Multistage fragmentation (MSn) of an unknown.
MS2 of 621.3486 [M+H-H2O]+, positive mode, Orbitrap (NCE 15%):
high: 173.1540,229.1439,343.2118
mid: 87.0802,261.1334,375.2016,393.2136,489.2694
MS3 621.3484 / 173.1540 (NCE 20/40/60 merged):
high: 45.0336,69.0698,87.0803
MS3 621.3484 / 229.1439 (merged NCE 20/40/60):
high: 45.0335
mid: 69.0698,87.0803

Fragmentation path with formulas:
C30H53O13+, minus C20H32O11 gives C10H21O2+
C30H53O13+, minus C18H32O9 gives C12H21O4+
FORMULA	C30H54O14
SMILES	CCC(C)C(O)C(=O)OC(C(=O)OC(C(=O)OC(C(=O)OCC(O)C(O)C(O)C(O)CO)C(C)CC)C(C)CC)C(C)CC
